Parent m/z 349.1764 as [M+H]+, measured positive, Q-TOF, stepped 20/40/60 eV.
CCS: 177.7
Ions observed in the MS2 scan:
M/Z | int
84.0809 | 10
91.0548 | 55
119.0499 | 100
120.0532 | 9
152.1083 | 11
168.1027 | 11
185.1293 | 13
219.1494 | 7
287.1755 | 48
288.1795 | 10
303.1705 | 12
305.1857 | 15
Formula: C18H24N2O5
Smiles: COC(C)(C(=O)O)C(=O)N1CCC(NC(=O)c2cccc(C)c2)CC1
